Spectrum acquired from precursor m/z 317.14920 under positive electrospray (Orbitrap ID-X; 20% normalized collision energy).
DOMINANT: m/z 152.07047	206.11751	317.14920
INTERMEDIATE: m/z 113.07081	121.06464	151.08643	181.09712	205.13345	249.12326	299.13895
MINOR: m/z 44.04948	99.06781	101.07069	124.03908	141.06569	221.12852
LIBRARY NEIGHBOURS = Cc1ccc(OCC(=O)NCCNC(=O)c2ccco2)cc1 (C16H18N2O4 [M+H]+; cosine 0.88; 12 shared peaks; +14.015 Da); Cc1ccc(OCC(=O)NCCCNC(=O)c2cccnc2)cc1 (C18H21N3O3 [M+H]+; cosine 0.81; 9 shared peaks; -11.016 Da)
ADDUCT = [M+H]+
FORMULA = C17H20N2O4
SMILES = c1(OCC(=O)NCCCNC(=O)c2ccco2)ccccc1C
